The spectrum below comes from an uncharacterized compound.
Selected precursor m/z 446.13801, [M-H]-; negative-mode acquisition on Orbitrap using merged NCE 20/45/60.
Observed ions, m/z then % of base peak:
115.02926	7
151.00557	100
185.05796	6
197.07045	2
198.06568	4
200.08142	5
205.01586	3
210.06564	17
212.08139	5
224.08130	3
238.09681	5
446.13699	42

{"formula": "C24H22ClN5O2", "smiles": "COc1ccc(-c2cc(N3CCC(C(=O)Nc4cc(Cl)ccc4C#N)CC3)ncn2)cc1"}
